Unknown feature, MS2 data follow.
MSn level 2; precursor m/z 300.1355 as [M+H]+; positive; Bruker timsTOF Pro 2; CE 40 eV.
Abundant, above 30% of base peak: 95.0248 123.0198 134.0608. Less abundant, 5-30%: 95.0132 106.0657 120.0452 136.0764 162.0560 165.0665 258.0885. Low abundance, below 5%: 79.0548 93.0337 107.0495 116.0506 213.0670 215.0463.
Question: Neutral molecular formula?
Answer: C16H17N3O3
Question: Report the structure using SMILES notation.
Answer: CCCn1nc(C(=O)N2CCOc3ccccc32)ccc1=O
